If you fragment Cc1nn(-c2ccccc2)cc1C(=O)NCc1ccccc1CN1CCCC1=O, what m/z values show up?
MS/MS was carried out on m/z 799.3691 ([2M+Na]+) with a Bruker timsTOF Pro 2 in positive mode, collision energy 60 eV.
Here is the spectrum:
**Large (30-100%)** 411.1791
**Medium (5-30%)** 185.0718
**Small (0-5%)** 188.1084
